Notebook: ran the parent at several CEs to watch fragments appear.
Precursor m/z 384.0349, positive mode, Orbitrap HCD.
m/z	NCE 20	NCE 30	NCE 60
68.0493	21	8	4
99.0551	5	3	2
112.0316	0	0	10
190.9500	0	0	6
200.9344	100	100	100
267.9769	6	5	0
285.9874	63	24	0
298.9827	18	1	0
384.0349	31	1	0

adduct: [M+H]+
formula: C15H15BrFN3O3
smiles: CCc1nnc(C2CC(O)CN2C(=O)c2cc(F)cc(Br)c2)o1
